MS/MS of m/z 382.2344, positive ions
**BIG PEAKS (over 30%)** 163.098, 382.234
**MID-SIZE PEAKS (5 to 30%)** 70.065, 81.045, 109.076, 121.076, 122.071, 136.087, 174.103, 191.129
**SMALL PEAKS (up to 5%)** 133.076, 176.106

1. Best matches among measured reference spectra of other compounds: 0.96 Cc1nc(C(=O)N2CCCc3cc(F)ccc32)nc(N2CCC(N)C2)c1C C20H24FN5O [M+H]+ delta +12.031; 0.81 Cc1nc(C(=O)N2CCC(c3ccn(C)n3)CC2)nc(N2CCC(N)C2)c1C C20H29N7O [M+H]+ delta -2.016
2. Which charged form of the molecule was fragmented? [M+H]+
3. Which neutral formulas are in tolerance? C19H37ClFNOS (+0.7 ppm), C20H27N7O (-1.5 ppm), C17H36FN3OS2 (-3.3 ppm), C17H28FN7O2 (-4.5 ppm); 19 CHNOPSFCl formulas within 5 ppm
4. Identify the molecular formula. C20H27N7O
5. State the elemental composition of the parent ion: C20H28N7O+
6. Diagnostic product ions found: 70.065 = pyrrolinium (proline/pyrrolidine immonium)
7. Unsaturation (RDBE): 11
8. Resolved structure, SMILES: Cc1nc(C(=O)N2CCn3nc(C4CC4)cc3C2)nc(N2CCC(N)C2)c1C
9. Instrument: Orbitrap ID-X
10. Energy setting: NCE 15/20/45/60 merged
